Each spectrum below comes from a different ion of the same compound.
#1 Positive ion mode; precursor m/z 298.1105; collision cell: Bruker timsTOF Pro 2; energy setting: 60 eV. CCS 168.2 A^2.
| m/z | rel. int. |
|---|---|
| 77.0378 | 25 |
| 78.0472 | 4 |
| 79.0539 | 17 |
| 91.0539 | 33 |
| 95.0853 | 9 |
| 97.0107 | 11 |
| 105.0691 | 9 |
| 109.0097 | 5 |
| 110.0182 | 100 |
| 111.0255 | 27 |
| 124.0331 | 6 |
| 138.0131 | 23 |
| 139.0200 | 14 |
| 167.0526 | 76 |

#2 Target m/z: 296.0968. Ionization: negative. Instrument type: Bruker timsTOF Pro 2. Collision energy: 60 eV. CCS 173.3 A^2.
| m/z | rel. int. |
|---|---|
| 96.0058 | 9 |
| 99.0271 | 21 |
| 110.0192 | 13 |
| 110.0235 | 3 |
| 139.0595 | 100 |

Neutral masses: 297.1032 from 298.1105 as [M+H]+, 297.1041 from 296.0968 as [M-H]-.
Q: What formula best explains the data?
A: C14H19NO4S
Q: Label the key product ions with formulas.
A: from the [M-H]- precursor, 139.0595 C8H11S-, 110.0235 C5H4NO2-, 110.0192 C6H6S-, 99.0271 C5H7S-
Q: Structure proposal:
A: CCCc1cc(C(=O)N2CCOCC2C(=O)O)sc1C
Q: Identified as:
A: 4-(5-methyl-4-propylthiophene-2-carbonyl)morpholine-3-carboxylic acid
